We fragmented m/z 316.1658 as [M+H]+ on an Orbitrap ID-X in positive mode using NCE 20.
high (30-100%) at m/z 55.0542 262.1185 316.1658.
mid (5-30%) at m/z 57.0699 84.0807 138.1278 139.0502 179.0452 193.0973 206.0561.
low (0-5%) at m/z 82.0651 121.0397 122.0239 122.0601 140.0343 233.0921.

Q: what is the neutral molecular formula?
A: C17H21N3O3
Q: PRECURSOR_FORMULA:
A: C17H22N3O3+
Q: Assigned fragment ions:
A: 262.1185 C13H16N3O3+, 206.0561 C9H8N3O3+, 193.0973 C10H13N2O2+, 139.0502 C6H7N2O2+, 84.0807 C5H10N+, 82.0651 C5H8N+, 57.0699 C4H9+, 55.0542 C4H7+
Q: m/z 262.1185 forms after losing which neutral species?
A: C4H6
Q: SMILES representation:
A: CC(C)(C)c1cc(NC(=O)c2ccnc(OCC3CC3)c2)on1
